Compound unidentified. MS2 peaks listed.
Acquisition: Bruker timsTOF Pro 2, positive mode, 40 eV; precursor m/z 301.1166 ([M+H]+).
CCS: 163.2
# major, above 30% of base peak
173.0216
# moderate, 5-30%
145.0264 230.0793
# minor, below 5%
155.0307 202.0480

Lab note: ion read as [M+H]+, so M = 301.1166 - 1.0073 = 300.1093 Da.
Accurate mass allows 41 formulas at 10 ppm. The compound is C14H15F3N2O2 (+2.5 ppm, 7 rings plus double bonds).
Can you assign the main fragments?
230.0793 C11H11F3NO+, loss of C3H5NO
173.0216 C8H4F3O+, loss of C6H12N2O
145.0264 C7H4F3+, loss of C7H12N2O2
Structure: CC1C(=O)NCCCN1C(=O)c1cccc(C(F)F)c1F (C14H15F3N2O2).
